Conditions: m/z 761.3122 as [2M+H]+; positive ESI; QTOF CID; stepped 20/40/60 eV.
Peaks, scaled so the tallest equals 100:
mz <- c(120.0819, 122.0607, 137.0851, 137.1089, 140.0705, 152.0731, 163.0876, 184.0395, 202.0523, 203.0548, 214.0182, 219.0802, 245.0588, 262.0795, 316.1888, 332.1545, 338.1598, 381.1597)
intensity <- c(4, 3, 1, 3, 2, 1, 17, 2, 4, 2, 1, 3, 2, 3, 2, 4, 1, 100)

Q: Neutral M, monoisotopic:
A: 380.1518
Q: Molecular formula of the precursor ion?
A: C34H49N8O8S2+
Q: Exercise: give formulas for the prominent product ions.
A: 163.0876 C9H11N2O+; 120.0819 C8H10N+
Q: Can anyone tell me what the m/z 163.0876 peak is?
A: C9H11N2O+
Q: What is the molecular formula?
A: C17H24N4O4S
Q: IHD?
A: 8
Q: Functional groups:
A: amide; sulfone; urea; pyridine
Q: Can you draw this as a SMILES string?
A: CNC(=O)C1CCS(=O)(=O)C12CN(C(=O)NCc1cnc(C)cc1C)C2
